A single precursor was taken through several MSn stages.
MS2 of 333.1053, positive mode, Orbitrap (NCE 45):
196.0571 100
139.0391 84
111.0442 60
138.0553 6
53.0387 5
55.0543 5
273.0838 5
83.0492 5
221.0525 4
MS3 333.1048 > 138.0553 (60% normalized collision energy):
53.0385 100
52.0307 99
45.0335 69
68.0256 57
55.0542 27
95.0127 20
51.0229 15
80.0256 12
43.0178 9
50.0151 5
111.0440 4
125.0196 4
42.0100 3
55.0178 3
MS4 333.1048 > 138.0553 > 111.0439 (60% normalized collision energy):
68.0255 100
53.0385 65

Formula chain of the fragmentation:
C17H15F2N2O3+ -(C10H7F2NO)-> C7H8NO2+ -(CHN)-> C6H7O2+
Anyone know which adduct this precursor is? [M+H]+
Molecular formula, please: C17H14F2N2O3
Which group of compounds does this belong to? Haloquinolines
Canonical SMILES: C(=O)(Nc1cc(C)nc2c(F)cc(F)cc12)c1ccc(COC)o1
